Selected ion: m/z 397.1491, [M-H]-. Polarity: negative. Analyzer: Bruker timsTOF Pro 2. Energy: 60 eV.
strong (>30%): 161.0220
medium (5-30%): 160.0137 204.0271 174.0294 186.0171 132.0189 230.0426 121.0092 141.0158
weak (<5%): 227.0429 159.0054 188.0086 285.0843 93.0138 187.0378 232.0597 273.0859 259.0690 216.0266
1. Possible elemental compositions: C18H21F3N4O3 (-0.5 ppm), C15H27F5O4S (+3.4 ppm), C12H27F4N4O2PS (+8.9 ppm); 132 CHNOPSFCl formulas within 10 ppm
2. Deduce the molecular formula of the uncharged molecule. C18H21F3N4O3
3. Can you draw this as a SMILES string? c1(C(F)(F)F)ccc(C(=O)N2CCN(Cc3nc(C(C)C)no3)CC2)c(O)c1
